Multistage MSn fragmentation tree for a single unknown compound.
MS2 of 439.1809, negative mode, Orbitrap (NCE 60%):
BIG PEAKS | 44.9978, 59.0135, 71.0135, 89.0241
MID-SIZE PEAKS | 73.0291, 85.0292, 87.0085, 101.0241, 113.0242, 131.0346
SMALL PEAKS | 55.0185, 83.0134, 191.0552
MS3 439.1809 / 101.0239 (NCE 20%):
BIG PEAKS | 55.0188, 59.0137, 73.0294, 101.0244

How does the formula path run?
C18H31O12-, minus C14H26O9 gives C4H5O3-
What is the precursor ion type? [M+HCOO]-
Neutral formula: C17H30O10
Assigned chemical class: Fatty acyl glycosides
Candidate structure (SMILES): C1(COC2OCC(O)C(O)C2O)OC(OCCC=CCC)C(O)C(O)C1O
Name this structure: (Z)-3-Hexenylvicianoside
